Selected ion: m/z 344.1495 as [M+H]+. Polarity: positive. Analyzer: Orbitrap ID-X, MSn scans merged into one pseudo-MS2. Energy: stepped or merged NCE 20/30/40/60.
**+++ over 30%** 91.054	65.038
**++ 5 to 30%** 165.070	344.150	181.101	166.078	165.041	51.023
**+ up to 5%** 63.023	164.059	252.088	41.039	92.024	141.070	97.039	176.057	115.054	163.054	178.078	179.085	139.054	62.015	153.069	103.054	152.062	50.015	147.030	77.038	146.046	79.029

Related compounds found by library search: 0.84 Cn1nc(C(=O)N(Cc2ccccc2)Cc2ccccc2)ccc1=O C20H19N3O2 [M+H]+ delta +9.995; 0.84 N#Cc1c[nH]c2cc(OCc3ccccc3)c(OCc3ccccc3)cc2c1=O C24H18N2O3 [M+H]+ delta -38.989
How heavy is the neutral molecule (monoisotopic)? 343.1433
Formula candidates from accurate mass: C11H23ClFN5O4 (-0.1 ppm), C11H25N3O7S (+2.6 ppm), C20H17N5O (-3.2 ppm), C20H22FNOS (+4.7 ppm); 25 CHNOPSFCl formulas within 5 ppm
State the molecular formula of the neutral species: C20H17N5O
Fragment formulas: 252.088 C13H10N5O+; 181.101 C14H13+; 91.054 C7H7+
Molecular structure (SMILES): O=C(c1nc2ncccn2n1)N(Cc1ccccc1)Cc1ccccc1
